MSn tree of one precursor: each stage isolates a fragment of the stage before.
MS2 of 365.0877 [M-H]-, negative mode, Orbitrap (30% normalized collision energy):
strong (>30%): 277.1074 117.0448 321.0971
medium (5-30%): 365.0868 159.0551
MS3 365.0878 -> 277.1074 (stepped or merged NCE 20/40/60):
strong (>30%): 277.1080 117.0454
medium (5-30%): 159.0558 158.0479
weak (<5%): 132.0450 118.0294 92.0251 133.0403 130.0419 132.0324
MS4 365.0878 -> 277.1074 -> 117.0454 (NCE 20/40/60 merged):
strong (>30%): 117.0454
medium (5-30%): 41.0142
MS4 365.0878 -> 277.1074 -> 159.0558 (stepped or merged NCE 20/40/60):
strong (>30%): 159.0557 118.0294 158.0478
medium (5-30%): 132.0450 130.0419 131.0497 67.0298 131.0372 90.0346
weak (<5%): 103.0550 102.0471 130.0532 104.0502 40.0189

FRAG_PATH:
C18H13N4O5- -(C2O4)-> C16H13N4O-
{"formula": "C18H14N4O5", "smiles": "O=C(O)c1cccc(Nc2nccc(Nc3ccc(O)c(C(=O)O)c3)n2)c1", "name": "5-))2-(3-Carboxyanilino)pyrimidin-4-yl(amino(-2-hydroxybenzoic acid"}
